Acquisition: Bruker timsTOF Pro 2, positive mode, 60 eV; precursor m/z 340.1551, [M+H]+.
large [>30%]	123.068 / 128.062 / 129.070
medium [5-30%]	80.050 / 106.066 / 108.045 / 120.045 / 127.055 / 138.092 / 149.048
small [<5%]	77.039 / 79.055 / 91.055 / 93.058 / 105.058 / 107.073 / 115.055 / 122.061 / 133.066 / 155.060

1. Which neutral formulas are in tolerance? C20H21NO4 (+2.3 ppm), C10H19F2N7O4 (+3.4 ppm), C12H26ClN5O2S (-5.2 ppm), C20H22ClN3 (-7.1 ppm); 47 CHNOPSFCl formulas within 10 ppm
2. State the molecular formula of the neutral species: C20H21NO4
3. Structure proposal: COc1ccccc1N(C)C(=O)CC1(C(=O)O)Cc2ccccc2C1
4. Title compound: 2-{[(2-methoxyphenyl)(methyl)carbamoyl]methyl}-2,3-dihydro-1H-indene-2-carboxylic acid
